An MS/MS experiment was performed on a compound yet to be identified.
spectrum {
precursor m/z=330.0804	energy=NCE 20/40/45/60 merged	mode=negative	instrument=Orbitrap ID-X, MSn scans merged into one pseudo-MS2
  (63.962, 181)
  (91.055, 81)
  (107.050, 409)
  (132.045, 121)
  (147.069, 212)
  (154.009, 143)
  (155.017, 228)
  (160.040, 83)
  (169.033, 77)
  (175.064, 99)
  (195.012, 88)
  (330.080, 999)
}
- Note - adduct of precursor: [M-H]-
- Which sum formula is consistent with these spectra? C17H17NO4S
- In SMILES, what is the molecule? CC(=O)Nc1ccc(C(=O)CS(=O)(=O)c2ccc(C)cc2)cc1
